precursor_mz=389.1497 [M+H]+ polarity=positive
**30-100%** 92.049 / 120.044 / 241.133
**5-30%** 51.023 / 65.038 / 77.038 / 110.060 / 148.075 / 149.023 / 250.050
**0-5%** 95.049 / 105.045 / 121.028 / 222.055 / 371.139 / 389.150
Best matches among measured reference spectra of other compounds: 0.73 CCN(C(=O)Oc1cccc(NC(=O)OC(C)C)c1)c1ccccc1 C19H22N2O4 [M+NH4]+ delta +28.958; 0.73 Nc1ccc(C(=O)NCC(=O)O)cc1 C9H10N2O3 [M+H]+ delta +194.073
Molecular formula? C23H20N2O4
Fragment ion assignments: 241.133 C15H17N2O+; 120.044 C7H6NO+; 92.049 C6H6N+
Any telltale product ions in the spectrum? 77.038 = phenyl
Known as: 2-({3-[(ETHYLANILINO)CARBONYL]ANILINO}CARBONYL)-BENZOIC ACID
What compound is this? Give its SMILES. CCN(C(=O)c1cccc(NC(=O)c2ccccc2C(=O)O)c1)c1ccccc1
Instrument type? Orbitrap ID-X, MSn scans merged into one pseudo-MS2
CE: stepped or merged NCE 15/20/40/60
